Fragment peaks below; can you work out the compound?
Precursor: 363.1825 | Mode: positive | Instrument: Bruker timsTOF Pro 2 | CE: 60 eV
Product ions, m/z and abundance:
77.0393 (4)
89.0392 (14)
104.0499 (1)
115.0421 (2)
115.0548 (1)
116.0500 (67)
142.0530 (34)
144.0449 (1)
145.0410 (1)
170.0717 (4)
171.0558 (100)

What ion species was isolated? [M+H]+
So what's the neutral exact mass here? 362.1743
Candidate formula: C21H22N4O2
Predicted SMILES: c1cccc(-n2ccc(C(=O)N3CCN(c4cccc(OC)c4)CC3)n2)c1
